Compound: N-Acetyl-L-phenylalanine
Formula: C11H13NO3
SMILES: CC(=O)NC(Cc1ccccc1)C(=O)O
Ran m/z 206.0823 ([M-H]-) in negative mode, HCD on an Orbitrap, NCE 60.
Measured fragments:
* [58.0294, 100] = C2H4NO-
* [41.9981, 90] = CNO-
* [91.0547, 16] = C7H7-
* [72.0088, 15] = C2H2NO2-
